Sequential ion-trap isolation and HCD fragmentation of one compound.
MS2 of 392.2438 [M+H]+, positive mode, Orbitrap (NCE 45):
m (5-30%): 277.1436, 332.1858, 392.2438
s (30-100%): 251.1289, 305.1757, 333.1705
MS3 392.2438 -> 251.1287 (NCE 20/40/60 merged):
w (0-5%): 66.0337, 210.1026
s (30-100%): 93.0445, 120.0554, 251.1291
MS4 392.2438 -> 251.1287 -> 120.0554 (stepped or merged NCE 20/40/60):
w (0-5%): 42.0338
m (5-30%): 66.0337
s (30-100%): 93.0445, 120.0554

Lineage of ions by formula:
C23H30N5O+ -(C8H15NO)-> C15H15N4+ -(C9H9N)-> C6H6N3+
Write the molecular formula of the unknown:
C23H29N5O
Give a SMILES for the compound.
Cc1ccc(-c2cc3c(N4CCC(C(=O)NC(C)C)CC4)nccn3n2)c(C)c1
Can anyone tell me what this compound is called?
1-[2-(2,4-DIMETHYLPHENYL)PYRAZOLO[1,5-A]PYRAZIN-4-YL]-N-(PROPAN-2-YL)PIPERIDINE-4-CARBOXAMIDE
